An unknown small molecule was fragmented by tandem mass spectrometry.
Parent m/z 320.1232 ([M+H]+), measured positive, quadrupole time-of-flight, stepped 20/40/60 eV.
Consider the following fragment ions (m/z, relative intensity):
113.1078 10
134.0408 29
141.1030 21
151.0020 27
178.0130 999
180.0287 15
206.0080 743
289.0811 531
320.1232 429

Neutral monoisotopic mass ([M+H]+): 320.1232 - 1.0073 = 319.1159 Da
Formula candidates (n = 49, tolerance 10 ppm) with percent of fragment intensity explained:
C16H18FN3OS +1.4 ppm, 100%
C13H16F3N3O3 +4.8 ppm, 100%
C9H15F2N9S +6.3 ppm, 100%
The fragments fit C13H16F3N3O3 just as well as C16H18FN3OS, but the true formula is C16H18FN3OS (+1.4 ppm, RDBE 9).
Assigned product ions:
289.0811 C15H14FN2OS+, loss of methylamine (CH5N)
206.0080 C10H5FNOS+, loss of C6H14N2
178.0130 C9H5FNS+, loss of C7H14N2O
Pretty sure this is 1-[2-(2-fluorophenyl)-1,3-thiazole-5-carbonyl]-N-methylpiperidin-3-amine, C16H18FN3OS, SMILES CNC1CCCN(C(=O)c2cnc(-c3ccccc3F)s2)C1.
